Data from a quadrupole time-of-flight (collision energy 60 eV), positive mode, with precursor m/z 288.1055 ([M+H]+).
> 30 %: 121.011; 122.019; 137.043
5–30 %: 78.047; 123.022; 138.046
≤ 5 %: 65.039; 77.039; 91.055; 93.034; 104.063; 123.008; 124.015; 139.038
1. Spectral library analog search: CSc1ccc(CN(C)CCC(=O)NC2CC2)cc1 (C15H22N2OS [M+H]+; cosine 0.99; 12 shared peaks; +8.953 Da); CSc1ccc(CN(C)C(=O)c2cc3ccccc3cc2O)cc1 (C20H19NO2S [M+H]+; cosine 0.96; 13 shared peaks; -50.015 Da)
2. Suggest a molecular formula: C16H17NO2S
3. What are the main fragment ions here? 137.043 C8H9S+; 122.019 C7H6S+; 121.011 C7H5S+
4. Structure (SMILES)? CSc1ccc(CN(C)C(=O)c2ccccc2O)cc1
5. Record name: 2-hydroxy-N-methyl-N-{[4-(methylsulfanyl)phenyl]methyl}benzamide
